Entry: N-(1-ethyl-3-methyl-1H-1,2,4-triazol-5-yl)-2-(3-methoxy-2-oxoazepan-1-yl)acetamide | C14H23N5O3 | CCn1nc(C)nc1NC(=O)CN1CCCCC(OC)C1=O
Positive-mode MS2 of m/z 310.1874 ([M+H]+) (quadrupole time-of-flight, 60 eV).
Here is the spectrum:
[
77.039 ... 3
79.055 ... 5
80.050 ... 3
81.058 ... 5
82.040 ... 3
96.081 ... 21
98.097 ... 35
99.067 ... 100
125.046 ... 5
127.098 ... 21
128.107 ... 6
184.097 ... 3
]
